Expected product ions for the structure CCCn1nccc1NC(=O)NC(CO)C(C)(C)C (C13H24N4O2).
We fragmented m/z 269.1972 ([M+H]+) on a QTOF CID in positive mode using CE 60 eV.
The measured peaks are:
84.0557   100% <C3H6N3+>; 110.0352   37% <C4H4N3O+>; 82.0399   14% <C3H4N3+>; 67.0291   5% <C3H3N2+>; 126.1030   3% <C6H12N3+>
